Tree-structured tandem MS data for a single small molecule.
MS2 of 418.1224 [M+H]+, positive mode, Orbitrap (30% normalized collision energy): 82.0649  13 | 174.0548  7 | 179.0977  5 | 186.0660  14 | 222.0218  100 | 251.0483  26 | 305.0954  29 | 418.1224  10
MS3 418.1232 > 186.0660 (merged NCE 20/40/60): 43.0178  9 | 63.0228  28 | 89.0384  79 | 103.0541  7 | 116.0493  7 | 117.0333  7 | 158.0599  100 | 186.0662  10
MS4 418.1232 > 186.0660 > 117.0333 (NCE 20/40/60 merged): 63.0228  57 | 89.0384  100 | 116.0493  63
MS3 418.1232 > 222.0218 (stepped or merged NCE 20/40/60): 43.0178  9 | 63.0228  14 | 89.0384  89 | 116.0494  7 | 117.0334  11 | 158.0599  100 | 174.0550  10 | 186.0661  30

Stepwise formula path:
C20H21FN3O4S+ -(C10H13FN2O)-> C10H8NO3S+
1. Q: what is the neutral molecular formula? C20H20FN3O4S
2. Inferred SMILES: Cc1nc(-c2ccc(S(=O)(=O)N3CCC(COc4ccc(F)cn4)C3)cc2)co1
